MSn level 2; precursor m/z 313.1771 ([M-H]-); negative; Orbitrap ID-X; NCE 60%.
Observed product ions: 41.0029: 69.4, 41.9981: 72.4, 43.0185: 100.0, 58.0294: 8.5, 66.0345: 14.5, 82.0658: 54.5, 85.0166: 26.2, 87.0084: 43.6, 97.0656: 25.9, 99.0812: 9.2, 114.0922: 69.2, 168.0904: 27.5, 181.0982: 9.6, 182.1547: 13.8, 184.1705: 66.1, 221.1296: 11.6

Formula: C15H26N2O5
Smiles: CC(C)CCNC(=O)C(CC(C)C)NC(=O)C1OC1C(=O)O
Name: e-64c
